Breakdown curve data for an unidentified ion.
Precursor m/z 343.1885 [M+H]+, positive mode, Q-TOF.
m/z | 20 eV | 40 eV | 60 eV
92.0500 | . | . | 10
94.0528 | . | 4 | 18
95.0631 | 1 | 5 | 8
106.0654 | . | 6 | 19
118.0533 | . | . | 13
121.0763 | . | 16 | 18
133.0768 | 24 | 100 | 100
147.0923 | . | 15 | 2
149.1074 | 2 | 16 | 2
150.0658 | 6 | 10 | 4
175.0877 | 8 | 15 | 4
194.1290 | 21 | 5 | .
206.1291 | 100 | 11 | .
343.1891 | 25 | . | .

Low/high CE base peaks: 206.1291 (C11H16N3O+) / 133.0768 (C8H9N2+).
1. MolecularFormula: C17H22N6O2
2. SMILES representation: Cc1cc(C(=O)NCC2CCC(=O)N(C)C2c2cnn(C)c2)cnn1
